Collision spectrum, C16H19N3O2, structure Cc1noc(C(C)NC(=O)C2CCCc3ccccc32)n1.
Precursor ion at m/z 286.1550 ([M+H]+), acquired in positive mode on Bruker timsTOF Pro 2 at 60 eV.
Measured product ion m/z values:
mz,intensity
91.055,100
131.086,44
116.062,22
129.070,13
115.054,11
128.062,3
103.055,2
65.040,2
Ion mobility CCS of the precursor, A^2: 165.1
